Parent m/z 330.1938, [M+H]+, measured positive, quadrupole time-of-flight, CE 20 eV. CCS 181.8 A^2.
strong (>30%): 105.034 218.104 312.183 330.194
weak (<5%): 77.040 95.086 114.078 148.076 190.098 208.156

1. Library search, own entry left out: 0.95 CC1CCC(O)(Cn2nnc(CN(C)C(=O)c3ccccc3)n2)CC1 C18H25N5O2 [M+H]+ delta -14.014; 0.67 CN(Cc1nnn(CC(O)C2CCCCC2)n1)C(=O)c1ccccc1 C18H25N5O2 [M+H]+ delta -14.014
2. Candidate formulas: C14H24FN5O3 (+0.6 ppm), C17H23N5O2 (+4.1 ppm), C12H29FN3O4P (-4.4 ppm); 24 CHNOPSFCl formulas within 10 ppm
3. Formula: C17H23N5O2
4. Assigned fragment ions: 312.183 C17H22N5O+, 218.104 C10H12N5O+, 105.034 C7H5O+
5. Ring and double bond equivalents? 9
6. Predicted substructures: amide, alcohol, benzene ring
7. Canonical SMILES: CN(Cc1nnn(CC2(O)CCCCC2)n1)C(=O)c1ccccc1
